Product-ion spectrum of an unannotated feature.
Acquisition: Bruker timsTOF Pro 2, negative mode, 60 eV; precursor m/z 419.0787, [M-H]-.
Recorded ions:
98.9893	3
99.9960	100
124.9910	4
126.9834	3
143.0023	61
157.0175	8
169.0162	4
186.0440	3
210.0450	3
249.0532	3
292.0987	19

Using [M-H]-, the arithmetic 419.0787 + 1.0073 gives 420.0860 Da for M.
Formula: C18H18Cl2N6O2, -2.0 ppm, RDBE 12 (one of 272 candidates at 10 ppm).
Interpreting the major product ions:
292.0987 C13H15ClN5O-, loss of C5H2ClNO
157.0175 C6H6ClN2O-, loss of C12H11ClN4O
143.0023 C5H4ClN2O-, loss of C13H13ClN4O
124.9910 C5H2ClN2-, loss of C13H15ClN4O2
99.9960 C4H3ClN-, loss of C14H14ClN5O2
Output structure Cn1cc(C2CN(C(=O)c3cc(Cl)c[nH]3)CCN2C(=O)c2cc(Cl)c[nH]2)cn1, formula C18H18Cl2N6O2.
